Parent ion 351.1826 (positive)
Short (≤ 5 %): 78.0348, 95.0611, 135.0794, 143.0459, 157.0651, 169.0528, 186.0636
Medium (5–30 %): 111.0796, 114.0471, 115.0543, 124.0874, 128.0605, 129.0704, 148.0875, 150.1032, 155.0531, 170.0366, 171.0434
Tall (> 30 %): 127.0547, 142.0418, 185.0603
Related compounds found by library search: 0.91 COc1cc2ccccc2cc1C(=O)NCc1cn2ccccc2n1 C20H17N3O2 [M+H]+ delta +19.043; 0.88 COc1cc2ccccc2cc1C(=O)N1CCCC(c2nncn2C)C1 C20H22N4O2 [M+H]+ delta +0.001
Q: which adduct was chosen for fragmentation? [M+H]+
Neutral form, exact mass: 350.1743
Which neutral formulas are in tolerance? C20H22N4O2 (+3.0 ppm), C12H27ClN8S (-4.2 ppm), C13H19FN10O (+7.4 ppm), C17H23F5N2 (-8.0 ppm); 45 CHNOPSFCl formulas within 10 ppm
Anyone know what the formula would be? C20H22N4O2
Formula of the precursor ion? C20H23N4O2+
Assign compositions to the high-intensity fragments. 185.0603 C12H9O2+; 129.0704 C10H9+; 127.0547 C10H7+
Identify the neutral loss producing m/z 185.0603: C8H14N4
Which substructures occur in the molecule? amide, methoxy, benzene ring
Give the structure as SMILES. c1cccc2cc(OC)c(C(=O)NC3CCc4nnc(CC)n4C3)cc12
Instrument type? Bruker timsTOF Pro 2
Collision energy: 60 eV
Collision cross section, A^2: 188.9
